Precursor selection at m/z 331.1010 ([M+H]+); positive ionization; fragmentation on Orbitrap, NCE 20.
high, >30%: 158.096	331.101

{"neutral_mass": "330.0935", "precursor_ion": "C18H17ClFN2O+", "fragments": "158.096 C11H12N+", "formula": "C18H16ClFN2O", "rdbe": "11", "groups": "amide, benzene ring, indole, aryl fluoride, aryl chloride", "smiles": "Cc1cc2cc(CNC(=O)c3c(F)cccc3Cl)ccc2n1C"}
